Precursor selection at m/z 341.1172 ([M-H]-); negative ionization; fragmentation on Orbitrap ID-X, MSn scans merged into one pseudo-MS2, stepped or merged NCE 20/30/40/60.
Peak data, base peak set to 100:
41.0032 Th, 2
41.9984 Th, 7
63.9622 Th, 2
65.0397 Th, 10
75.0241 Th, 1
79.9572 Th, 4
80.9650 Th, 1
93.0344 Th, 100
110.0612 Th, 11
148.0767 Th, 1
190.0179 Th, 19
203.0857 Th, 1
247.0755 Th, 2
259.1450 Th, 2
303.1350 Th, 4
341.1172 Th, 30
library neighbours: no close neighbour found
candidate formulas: C13H24F2N2O2S2 (-0.7 ppm), C15H22N2O5S (-1.4 ppm), C15H19F5O3 (-2.8 ppm); 36 CHNOPSFCl formulas within 5 ppm
formula: C15H22N2O5S
fragments: 190.0179 C6H8NO4S-, 110.0612 C6H8NO-, 93.0344 C6H5O-
smiles: CN(CCOc1ccccc1)S(=O)(=O)N1CCC(C(=O)O)CC1
